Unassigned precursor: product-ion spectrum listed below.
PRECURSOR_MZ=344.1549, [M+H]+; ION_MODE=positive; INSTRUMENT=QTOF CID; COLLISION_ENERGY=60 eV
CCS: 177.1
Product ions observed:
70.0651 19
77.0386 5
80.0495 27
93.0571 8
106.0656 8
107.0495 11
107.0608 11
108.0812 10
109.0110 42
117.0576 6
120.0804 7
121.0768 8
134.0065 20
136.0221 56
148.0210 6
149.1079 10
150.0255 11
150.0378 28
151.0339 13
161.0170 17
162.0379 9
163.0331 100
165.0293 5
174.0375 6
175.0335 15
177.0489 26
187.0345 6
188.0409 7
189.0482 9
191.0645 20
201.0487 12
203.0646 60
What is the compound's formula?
C17H21N5OS
Elucidated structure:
CCc1nc(CN2CCCN(c3nc4ccccc4s3)CC2)no1
